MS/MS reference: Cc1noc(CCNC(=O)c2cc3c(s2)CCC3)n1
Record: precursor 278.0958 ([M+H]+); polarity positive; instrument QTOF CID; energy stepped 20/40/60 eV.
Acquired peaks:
strong (>30%): 151.0219
medium (5-30%): 79.0547 123.0268
weak (<5%): 77.0390 168.0482
Collision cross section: 164.2
